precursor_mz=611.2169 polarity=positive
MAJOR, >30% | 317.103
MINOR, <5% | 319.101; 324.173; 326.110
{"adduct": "[2M+Na]+", "formula": "C15H19ClN2O2", "instrument": "Bruker timsTOF Pro 2", "collision_energy": "20/40/60 eV combined", "ccs": "243.0"}
